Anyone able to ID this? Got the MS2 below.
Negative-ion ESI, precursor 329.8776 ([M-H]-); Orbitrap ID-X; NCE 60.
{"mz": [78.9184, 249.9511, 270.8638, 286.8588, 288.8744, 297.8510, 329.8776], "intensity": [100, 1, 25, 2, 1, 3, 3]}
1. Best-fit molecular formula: C10H7Br2NO2
2. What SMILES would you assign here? COC(=O)c1c[nH]c2cc(Br)c(Br)cc12
3. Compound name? methyl 5,6-dibromo-1H-indole-3-carboxylate
